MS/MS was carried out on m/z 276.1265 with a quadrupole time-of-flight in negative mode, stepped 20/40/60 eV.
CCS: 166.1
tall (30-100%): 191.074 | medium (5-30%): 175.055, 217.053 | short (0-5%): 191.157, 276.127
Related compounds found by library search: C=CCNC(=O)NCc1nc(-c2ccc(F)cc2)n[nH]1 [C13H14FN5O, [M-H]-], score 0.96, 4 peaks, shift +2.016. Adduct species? [M-H]-. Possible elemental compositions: C13H16FN5O (-0.4 ppm), C8H16F5N5 (+4.3 ppm), C15H19NO4 (+8.5 ppm), C14H25Cl2N (-9.5 ppm); 16 CHNOPSFCl formulas within 10 ppm. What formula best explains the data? C13H16FN5O. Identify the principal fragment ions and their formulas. 217.053 C10H6FN4O-, 191.074 C9H8FN4-. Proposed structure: CC(C)NC(=O)NCc1nc(-c2ccc(F)cc2)n[nH]1.
